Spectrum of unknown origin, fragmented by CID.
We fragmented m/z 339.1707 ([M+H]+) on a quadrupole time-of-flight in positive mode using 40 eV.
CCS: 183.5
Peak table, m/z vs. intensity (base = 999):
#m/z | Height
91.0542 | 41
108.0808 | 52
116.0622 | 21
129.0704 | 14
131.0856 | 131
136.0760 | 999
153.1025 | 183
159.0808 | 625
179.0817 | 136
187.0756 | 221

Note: [M+H]+ assumed; M = 339.1707 - 1.0073 = 338.1634 Da.
My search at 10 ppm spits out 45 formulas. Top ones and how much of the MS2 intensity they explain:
C20H22N2O3 +1.1 ppm, 100%
C17H23FN2O4 -2.3 ppm, 100%
C15H23ClN6O +3.7 ppm, 100%
Fragment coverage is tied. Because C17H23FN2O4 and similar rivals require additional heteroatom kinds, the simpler C20H22N2O3 is chosen (+1.1 ppm; RDBE 11).
Explained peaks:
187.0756 C12H11O2+, loss of C8H12N2O
179.0817 C9H11N2O2+, loss of C11H12O
159.0808 C11H11O+, loss of C9H12N2O2
153.1025 C8H13N2O+, loss of C12H10O2
136.0760 C8H10NO+, loss of C12H13NO2
We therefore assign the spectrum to Cc1cc2occ(CC(=O)NCc3[nH]cc(C)c(=O)c3C)c2cc1C, a compound of formula C20H22N2O3.
